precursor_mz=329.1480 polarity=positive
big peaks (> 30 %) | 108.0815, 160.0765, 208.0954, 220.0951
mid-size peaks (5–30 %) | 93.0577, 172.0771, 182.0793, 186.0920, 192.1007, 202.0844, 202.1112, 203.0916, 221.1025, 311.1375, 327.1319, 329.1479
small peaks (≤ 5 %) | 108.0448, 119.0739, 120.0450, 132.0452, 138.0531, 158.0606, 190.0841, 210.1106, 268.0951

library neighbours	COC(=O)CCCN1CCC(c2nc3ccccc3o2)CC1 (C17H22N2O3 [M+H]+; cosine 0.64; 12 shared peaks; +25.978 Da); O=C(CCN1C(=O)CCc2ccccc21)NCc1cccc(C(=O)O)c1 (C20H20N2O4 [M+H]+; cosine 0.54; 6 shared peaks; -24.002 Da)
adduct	[M+H]+
candidate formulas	C16H19F3N2O2 (+2.6 ppm), C11H20ClF3N6 (+5.2 ppm), C18H26ClFS (-6.3 ppm), C19H16N6 (-8.9 ppm); 50 CHNOPSFCl formulas within 10 ppm
formula	C16H19F3N2O2
smiles	OC(CN1CCC(c2nc3ccccc3o2)CC1)CC(F)(F)F
name	1-[4-(1,3-benzoxazol-2-yl)piperidin-1-yl]-4,4,4-trifluorobutan-2-ol
instrument	Bruker timsTOF Pro 2
collision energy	40 eV
ccs	171.2
